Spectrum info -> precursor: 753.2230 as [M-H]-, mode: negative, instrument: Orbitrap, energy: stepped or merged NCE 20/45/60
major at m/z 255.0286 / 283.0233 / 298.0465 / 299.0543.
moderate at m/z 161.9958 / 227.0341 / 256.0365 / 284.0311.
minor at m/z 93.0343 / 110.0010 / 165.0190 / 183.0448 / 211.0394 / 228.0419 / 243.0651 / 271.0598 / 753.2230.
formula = C34H42O19
smiles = COc1cc(O)c2c(=O)c(OC3OC(COC4OC(C)C(O)C(OC5OC(C)C(O)C(O)C5O)C4O)C(O)C(O)C3O)c(-c3ccc(O)cc3)oc2c1
name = Catharticin
reported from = Rhamnus thymifolius, Rhamnus disperma, Rhamnus cathartica
